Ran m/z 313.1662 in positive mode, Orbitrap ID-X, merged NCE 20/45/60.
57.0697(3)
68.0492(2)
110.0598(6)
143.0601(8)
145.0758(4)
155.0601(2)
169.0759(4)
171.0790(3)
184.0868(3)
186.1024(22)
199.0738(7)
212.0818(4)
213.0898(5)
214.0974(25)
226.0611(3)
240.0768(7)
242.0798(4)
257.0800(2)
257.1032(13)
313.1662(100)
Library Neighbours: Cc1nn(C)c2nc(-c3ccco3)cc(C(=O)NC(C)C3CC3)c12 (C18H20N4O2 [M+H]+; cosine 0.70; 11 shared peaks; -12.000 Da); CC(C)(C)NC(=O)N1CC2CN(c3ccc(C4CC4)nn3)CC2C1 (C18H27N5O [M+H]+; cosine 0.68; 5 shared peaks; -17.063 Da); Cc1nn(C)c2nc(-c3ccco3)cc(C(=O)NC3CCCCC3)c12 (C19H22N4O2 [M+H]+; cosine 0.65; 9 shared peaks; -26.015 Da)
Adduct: [M+H]+
Formula: C17H20N4O2
Fragments: 257.1032 C13H13N4O2+; 240.0768 C13H10N3O2+; 214.0974 C12H12N3O+; 199.0738 C11H9N3O+; 186.1024 C11H12N3+
Diagnostic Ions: 57.0697 = butyl cation
Smiles: c1cc(C)c2nc3c(cc(C(=O)NC(C)CC)n3C)c(=O)n2c1
